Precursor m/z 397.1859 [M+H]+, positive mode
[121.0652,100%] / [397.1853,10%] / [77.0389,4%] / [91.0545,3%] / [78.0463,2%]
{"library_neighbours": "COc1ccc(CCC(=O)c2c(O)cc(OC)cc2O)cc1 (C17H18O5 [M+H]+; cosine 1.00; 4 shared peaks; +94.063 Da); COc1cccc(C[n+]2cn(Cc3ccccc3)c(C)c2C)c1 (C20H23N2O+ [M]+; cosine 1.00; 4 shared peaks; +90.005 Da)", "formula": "C19H23F3N4O2", "groups": "methoxy, urea, benzene ring, pyrrolidine, pyrazole, trifluoromethyl", "name": "N-{1-[(4-methoxyphenyl)methyl]-1H-pyrazol-3-yl}-2,2-dimethyl-3-(trifluoromethyl)pyrrolidine-1-carboxamide", "smiles": "COc1ccc(Cn2ccc(NC(=O)N3CCC(C(F)(F)F)C3(C)C)n2)cc1", "instrument": "Bruker timsTOF Pro 2", "collision_energy": "stepped 20/40/60 eV", "ccs": "194.2"}
